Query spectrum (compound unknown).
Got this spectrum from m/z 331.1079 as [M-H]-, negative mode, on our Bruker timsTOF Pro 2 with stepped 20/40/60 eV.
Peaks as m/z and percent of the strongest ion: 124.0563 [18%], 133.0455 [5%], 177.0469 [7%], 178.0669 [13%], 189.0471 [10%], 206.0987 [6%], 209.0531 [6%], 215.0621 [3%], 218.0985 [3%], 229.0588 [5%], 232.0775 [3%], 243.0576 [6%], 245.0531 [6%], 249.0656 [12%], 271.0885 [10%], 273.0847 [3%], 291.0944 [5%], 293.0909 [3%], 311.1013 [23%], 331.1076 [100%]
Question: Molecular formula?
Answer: C15H16F4N2O2
Question: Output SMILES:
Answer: Cc1c(F)cc(C(=O)NCC(F)(F)F)cc1NC(=O)C1CCC1
